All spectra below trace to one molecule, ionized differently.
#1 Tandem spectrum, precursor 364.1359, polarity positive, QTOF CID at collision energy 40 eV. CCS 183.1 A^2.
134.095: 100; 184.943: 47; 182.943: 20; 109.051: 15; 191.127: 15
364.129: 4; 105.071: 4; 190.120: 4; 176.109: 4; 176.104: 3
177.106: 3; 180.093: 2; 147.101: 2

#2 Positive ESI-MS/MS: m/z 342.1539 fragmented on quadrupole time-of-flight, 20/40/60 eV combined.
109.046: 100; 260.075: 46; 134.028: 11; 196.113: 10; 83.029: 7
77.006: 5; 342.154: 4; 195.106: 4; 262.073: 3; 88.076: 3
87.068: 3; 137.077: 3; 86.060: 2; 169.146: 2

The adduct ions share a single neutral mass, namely 341.1467 from 364.1359 as [M+Na]+, 341.1466 from 342.1539 as [M+H]+.
Formula	C17H24FNO3S
Fragments	from the [M+Na]+ precursor, 190.120 C10H17NNaO+, 176.104 C9H15NNaO+, 134.095 C7H13NNa+
Smiles	CC(C(=O)N(C)C1CCCCC1)S(=O)(=O)Cc1cccc(F)c1
